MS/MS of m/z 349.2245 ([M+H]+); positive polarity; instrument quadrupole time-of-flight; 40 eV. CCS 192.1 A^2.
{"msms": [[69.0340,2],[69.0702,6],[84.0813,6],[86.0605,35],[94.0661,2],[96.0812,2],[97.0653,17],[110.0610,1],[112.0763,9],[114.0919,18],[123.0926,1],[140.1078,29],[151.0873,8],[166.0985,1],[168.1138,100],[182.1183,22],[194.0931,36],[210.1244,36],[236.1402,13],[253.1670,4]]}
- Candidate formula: C18H28N4O3
- Formula, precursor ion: C18H29N4O3+
- For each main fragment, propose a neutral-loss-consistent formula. 210.1244 C10H16N3O2+; 194.0931 C9H12N3O2+; 168.1138 C8H14N3O+; 140.1078 C8H14NO+; 86.0605 C4H8NO+
- What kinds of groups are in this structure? amide; piperidine
- SMILES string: Cc1noc(C2CCN(C(=O)CC(C)NC(=O)C3CCCC3)CC2)n1
- Name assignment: N-{4-[4-(3-methyl-1,2,4-oxadiazol-5-yl)piperidin-1-yl]-4-oxobutan-2-yl}cyclopentanecarboxamide
